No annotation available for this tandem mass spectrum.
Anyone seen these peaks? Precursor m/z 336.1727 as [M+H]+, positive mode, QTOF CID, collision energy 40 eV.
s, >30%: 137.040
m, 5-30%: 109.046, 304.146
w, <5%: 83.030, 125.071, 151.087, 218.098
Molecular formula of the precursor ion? C17H23FN3O3+. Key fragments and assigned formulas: 304.146 C16H19FN3O2+, 137.040 C8H6FO+, 109.046 C7H6F+. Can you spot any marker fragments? 109.046 = fluorobenzyl. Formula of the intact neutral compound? C17H22FN3O3. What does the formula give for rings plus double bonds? 8. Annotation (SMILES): COCCN1C(=O)NC2CN(C(=O)c3cc(C)ccc3F)CCC21.
